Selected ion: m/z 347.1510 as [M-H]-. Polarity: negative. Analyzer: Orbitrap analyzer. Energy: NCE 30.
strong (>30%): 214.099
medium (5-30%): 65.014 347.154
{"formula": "C20H20N4O2", "fragments": "214.099 C12H12N3O-", "smiles": "Cc1ccc(NC(=O)c2cc(C(=O)Nc3ccc(C)cc3)n(C)n2)cc1"}
